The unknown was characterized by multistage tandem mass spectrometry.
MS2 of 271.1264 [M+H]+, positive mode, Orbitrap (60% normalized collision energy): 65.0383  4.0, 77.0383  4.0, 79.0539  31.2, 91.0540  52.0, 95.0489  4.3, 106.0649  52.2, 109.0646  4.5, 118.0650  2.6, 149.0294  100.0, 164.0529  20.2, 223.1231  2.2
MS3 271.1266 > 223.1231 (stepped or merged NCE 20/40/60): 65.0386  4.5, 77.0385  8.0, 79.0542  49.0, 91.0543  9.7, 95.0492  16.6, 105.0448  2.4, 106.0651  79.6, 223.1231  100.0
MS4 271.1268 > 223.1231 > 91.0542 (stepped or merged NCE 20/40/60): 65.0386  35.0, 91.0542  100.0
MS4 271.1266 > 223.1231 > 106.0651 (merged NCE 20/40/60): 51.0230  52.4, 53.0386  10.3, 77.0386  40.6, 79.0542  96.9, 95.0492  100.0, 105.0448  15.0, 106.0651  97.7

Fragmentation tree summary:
C16H19N2S+ -(CH4S)-> C15H15N2+ -(C8H8N2)-> C7H7+
C16H19N2S+ -(CH4S)-> C15H15N2+ -(C8H7N)-> C7H8N+
{"formula": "C16H18N2S", "smiles": "CSC(=Nc1ccc(C)cc1)Nc1ccc(C)cc1"}
